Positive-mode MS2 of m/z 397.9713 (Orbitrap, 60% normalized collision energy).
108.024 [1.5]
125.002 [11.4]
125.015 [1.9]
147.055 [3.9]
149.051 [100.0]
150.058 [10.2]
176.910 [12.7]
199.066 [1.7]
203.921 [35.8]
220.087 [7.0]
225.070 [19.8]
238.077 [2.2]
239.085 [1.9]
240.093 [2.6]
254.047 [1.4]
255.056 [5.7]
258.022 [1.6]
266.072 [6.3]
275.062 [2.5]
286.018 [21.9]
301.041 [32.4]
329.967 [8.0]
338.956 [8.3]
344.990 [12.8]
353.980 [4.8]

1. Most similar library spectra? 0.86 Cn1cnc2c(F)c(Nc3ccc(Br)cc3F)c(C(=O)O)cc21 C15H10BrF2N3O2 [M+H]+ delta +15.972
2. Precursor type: [M+H]+
3. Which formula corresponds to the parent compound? C15H10BrClFN3O2
4. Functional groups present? carboxylic acid; aniline nitrogen; benzene ring; imidazole; aryl fluoride; aryl chloride; aryl bromide
5. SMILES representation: Cn1cnc2c(F)c(Nc3ccc(Br)cc3Cl)c(C(=O)O)cc21
